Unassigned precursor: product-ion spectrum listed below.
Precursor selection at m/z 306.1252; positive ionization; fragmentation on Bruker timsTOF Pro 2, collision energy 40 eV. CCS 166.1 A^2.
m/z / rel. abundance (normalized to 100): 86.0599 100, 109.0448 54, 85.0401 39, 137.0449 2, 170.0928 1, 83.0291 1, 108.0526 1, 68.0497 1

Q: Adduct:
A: [M+H]+
Q: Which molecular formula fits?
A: C15H16FN3O3
Q: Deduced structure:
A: Cc1nnc(C2COCCN2C(=O)Cc2ccc(F)cc2)o1
Q: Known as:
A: 2-(4-fluorophenyl)-1-[3-(5-methyl-1,3,4-oxadiazol-2-yl)morpholin-4-yl]ethan-1-one
